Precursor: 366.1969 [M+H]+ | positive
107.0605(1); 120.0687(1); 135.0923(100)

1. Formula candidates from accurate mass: C17H27N5O2S (+3.0 ppm), C14H25F2N5O4 (+5.9 ppm), C12H25F2N9S (-7.0 ppm); 42 CHNOPSFCl formulas within 10 ppm
2. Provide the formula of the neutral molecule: C17H27N5O2S
3. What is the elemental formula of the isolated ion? C17H28N5O2S+
4. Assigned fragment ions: 135.0923 C8H11N2+
5. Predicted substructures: sulfonamide, imidazole, pyrazole
6. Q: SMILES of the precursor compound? CCc1nn(C)c(CC)c1S(=O)(=O)N(C)Cc1cn2c(n1)CCCC2
7. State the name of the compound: 3,5-diethyl-N-({5H,6H,7H,8H-imidazo[1,2-a]pyridin-2-yl}methyl)-N,1-dimethyl-1H-pyrazole-4-sulfonamide
8. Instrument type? Bruker timsTOF Pro 2
9. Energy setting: 40 eV
10. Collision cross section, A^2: 190.2
